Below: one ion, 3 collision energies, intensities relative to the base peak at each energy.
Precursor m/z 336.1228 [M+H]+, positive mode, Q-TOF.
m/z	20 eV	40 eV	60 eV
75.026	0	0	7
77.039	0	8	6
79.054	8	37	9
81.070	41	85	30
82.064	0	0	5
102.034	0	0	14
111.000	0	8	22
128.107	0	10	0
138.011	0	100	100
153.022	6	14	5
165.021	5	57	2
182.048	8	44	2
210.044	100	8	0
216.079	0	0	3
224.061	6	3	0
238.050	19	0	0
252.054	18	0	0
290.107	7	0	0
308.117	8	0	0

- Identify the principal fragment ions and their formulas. 238.050 C9H9ClN5O+, 111.000 C6H4Cl+, 102.034 C7H4N+, 81.070 C6H9+, 79.054 C6H7+
- Determine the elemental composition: C15H18ClN5O2
- Canonical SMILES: n1nc(-c2ccc(Cl)cc2)nn1CC(=O)NC1COC(C)(C)C1
- Known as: 2-[5-(4-chlorophenyl)-2H-1,2,3,4-tetrazol-2-yl]-N-(5,5-dimethyloxolan-3-yl)acetamide
